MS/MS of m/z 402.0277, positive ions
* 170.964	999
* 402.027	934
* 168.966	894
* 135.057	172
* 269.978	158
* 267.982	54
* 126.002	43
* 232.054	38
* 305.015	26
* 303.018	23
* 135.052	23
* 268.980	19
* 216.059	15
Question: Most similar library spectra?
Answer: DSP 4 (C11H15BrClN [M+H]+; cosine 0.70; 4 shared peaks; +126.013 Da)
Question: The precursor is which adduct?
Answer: [M+H]+
Question: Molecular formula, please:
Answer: C18H16BrN3OS
Question: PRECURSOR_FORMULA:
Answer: C18H17BrN3OS+
Question: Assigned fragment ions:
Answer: 232.054 C11H10N3OS+, 168.966 C7H6Br+, 126.002 C5H4NOS+
Question: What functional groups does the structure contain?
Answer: amide; benzene ring; pyridine; thiazole; aryl bromide
Question: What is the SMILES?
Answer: Cc1ncsc1C(=O)N(Cc1ccc(Br)cc1)Cc1ccccn1
Question: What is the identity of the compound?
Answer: N-[(4-bromophenyl)methyl]-4-methyl-N-[(pyridin-2-yl)methyl]-1,3-thiazole-5-carboxamide
Question: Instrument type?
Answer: Bruker timsTOF Pro 2
Question: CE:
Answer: 20 eV
Question: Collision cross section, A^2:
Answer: 179.6
